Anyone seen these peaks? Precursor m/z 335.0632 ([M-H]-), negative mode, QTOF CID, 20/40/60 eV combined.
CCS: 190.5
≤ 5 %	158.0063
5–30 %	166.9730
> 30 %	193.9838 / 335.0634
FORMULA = C16H17ClN2O2S
SMILES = CC1(C(=O)O)CCN(Cc2nc(-c3cccc(Cl)c3)cs2)C1
